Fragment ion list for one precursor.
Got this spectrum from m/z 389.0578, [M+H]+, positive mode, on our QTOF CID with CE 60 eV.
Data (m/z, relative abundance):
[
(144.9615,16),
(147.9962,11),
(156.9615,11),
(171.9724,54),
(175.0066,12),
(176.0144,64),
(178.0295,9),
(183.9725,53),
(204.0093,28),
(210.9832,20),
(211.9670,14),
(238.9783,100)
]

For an [M+H]+ ion, the uncharged species has mass 389.0578 - 1.0073 = 388.0505 Da.
Taking C18H14Cl2N4O2 from the 231 candidates at 10 ppm (+2.9 ppm error, RDBE 13).
Here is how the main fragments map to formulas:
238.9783 C10H5Cl2N2O+, loss of C8H10N2O
210.9832 C9H5Cl2N2+, loss of C9H10N2O2
175.0066 C9H4ClN2+, loss of C9H11ClN2O2
144.9615 C6H3Cl2+, loss of C12H12N4O2
Interpreted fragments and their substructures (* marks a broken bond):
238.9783 *C(=O)c1cnn(-c2ccc(Cl)cc2Cl)c1
210.9832 *c1cnn(-c2ccc(Cl)cc2Cl)c1
144.9615 *c1ccc(Cl)cc1Cl
Structure: n1cc(C(=O)Nc2cccc(NC(C)=O)c2)cn1-c1ccc(Cl)cc1Cl (C18H14Cl2N4O2).
